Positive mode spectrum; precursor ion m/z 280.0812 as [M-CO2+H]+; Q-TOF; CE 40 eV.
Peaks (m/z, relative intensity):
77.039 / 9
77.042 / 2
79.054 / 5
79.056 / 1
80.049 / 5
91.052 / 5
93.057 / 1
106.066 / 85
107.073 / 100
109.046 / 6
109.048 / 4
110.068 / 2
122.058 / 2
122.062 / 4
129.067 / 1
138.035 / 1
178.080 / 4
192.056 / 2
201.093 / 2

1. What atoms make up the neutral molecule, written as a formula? C15H14FNO4S
2. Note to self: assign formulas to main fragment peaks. 109.046 C7H6F+; 107.073 C7H9N+; 77.039 C6H5+
3. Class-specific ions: 109.046 = fluorobenzyl, 77.039 = phenyl
4. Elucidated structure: Cc1cc(C(=O)O)ccc1NS(=O)(=O)c1cccc(F)c1C
